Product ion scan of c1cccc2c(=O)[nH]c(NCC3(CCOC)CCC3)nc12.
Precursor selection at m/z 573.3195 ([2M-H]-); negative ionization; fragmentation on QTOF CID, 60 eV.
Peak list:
<productMz>160.0503 226.0993 254.1299 258.1244 286.1561</productMz>
<abundance>5 63 31 19 100</abundance>
<ion>"C8H6N3O-" "C13H12N3O-" "C15H16N3O-" "C14H16N3O2-" "C16H20N3O2-"</ion>
Collision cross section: 246.1
